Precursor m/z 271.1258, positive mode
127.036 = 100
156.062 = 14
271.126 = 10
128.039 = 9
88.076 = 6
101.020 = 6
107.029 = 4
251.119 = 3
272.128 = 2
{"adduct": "[M+H]+", "formula": "C13H16F2N2O2", "fragments": "251.119 C13H16FN2O2+, 156.062 C8H8F2N+, 127.036 C7H5F2+, 107.029 C7H4F+, 88.076 C4H10NO+", "smiles": "O=C(CNCc1ccc(F)cc1F)N1CCOCC1", "instrument": "Bruker timsTOF Pro 2", "collision_energy": "20/40/60 eV combined", "ccs": "161.4"}
